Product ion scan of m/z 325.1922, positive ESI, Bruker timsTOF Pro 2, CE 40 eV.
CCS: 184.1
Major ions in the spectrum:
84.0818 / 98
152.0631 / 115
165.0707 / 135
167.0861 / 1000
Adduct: [M+H]+
Fragments: 167.0861 C13H11+, 165.0707 C13H9+, 84.0818 C5H10N+
Formula: C20H24N2O2
Rdbe: 10
Smiles: O=C(COC1CCNCC1)NC(c1ccccc1)c1ccccc1
